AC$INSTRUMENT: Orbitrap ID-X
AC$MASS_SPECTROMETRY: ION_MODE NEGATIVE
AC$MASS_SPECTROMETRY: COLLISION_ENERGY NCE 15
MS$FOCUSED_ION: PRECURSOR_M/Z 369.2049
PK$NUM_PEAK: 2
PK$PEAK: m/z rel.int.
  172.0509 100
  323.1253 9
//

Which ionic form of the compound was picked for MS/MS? [M-H]-
What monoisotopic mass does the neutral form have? 370.2117
Which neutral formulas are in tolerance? C16H35FN2O2S2 (-0.6 ppm), C19H26N6O2 (+1.2 ppm), C14H29F3N6S (-1.3 ppm); 26 CHNOPSFCl formulas within 5 ppm
What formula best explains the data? C19H26N6O2
Which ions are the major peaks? 172.0509 C9H6N3O-
Identify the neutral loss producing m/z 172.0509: C10H19N3O
Suggested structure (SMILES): CCN1CCN(C2CCN(C(=O)Nc3ccc(C)c4cn[nH]c34)CC2)C1=O
